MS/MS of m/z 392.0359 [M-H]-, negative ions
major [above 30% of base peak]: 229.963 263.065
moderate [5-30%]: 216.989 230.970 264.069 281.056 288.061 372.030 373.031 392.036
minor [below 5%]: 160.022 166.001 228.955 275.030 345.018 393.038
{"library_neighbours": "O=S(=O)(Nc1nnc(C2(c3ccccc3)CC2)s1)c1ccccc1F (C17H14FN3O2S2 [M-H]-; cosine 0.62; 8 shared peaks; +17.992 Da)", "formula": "C17H13F2N3O2S2", "fragments": "372.030 C17H11FN3O2S2-; 345.018 C16H10FN2O2S2-", "smiles": "c1ccc(F)c(S(=O)(=O)Nc2nnc(C3(c4ccccc4)CC3)s2)c1F", "instrument": "Bruker timsTOF Pro 2", "collision_energy": "20 eV", "ccs": "187.3"}
